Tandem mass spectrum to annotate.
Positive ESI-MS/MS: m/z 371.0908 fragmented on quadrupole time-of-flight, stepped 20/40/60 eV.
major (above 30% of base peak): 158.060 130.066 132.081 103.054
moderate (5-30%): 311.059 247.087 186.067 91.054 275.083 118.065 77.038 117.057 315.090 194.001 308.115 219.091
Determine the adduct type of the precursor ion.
[M+H]+
What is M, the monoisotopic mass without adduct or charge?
370.0833
State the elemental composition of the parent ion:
C18H16ClN4O3+
Main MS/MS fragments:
194.001 C9H5ClNO2+, 186.067 C10H8N3O+, 91.054 C7H7+, 77.038 C6H5+
Annotate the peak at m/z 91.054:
C7H7+
Precursor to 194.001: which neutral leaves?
C9H11N3O
Motif-indicating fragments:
77.038 = phenyl
What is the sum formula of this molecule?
C18H15ClN4O3
Total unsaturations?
13
Can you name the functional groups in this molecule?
ester; amide; methoxy; benzene ring; aryl chloride
Chemical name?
methyl 4-chloro-3-[1-(4-methylphenyl)-1H-1,2,3-triazole-4-amido]benzoate
Molecular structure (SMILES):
COC(=O)c1ccc(Cl)c(NC(=O)c2cn(-c3ccc(C)cc3)nn2)c1
